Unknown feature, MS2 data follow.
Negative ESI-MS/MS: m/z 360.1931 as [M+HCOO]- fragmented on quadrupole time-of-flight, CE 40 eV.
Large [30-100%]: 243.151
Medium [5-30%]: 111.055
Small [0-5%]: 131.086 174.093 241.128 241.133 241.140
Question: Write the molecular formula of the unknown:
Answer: C18H25N3O2
Question: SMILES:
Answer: CCNC(=O)N1CCC(NC(=O)c2ccc(C)c3c2CCC3)C1
